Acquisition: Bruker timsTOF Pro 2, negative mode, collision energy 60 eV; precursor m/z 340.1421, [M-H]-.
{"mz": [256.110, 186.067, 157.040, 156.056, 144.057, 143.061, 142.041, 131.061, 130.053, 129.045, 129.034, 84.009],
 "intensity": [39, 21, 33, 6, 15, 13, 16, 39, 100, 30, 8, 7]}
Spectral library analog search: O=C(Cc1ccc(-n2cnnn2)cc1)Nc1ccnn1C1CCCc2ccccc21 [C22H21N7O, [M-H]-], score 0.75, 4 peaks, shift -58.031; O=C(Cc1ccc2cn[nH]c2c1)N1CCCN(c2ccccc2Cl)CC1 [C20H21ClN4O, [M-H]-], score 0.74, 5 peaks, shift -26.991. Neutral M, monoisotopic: 341.1488. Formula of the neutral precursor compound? C17H19N5O3. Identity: 2-(1H-indazol-6-yl)-1-[(2R,6R)-2-methyl-6-(5-methyl-1,3,4-oxadiazol-2-yl)morpholin-4-yl]ethan-1-one. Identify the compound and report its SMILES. Cc1nnc(C2CN(C(=O)Cc3ccc4cn[nH]c4c3)CC(C)O2)o1.
